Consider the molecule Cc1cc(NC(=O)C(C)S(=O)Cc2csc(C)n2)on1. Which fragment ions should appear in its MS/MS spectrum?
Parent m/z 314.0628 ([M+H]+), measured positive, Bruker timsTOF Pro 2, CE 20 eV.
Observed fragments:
112.0224,100%
113.0298,94%
130.0326,7%
143.9941,37%
146.0096,3%
154.0743,3%
157.0437,9%
160.9970,17%
162.0048,62%
170.0098,2%
185.0385,5%
193.0444,5%
198.0048,32%
210.0702,30%
296.0531,31%
314.0637,19%
Collision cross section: 160.7
